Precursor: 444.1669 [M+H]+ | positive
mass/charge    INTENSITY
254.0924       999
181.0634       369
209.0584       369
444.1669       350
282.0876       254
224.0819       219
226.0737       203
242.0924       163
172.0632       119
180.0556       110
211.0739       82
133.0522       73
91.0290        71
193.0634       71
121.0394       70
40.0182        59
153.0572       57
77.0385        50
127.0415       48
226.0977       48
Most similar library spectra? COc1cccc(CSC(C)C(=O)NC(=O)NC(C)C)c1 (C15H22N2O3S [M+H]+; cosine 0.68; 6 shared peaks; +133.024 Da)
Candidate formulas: C15H23FN9O4P (+0.4 ppm), C24H21N5O4 (+0.6 ppm), C16H26Cl2F3N7 (+3.9 ppm), C24H24ClF2N3O (+4.6 ppm), C14H19F6N9O (-4.6 ppm); 100 CHNOPSFCl formulas within 5 ppm
Based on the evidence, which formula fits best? C24H21N5O4
Product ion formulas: 254.0924 C14H12N3O2+, 242.0924 C13H12N3O2+, 224.0819 C13H10N3O+, 209.0584 C12H7N3O+, 181.0634 C11H7N3+
Proposed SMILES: CCOc1cccc(-c2noc(Cn3ccn4nc(-c5cccc(OC)c5)cc4c3=O)n2)c1
Give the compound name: 5-{[3-(3-ETHOXYPHENYL)-1,2,4-OXADIAZOL-5-YL]METHYL}-2-(3-METHOXYPHENYL)-4H,5H-PYRAZOLO[1,5-A]PYRAZIN-4-ONE
Instrument: Orbitrap ID-X, MSn scans merged into one pseudo-MS2
Collision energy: stepped or merged NCE 20/30/40/60
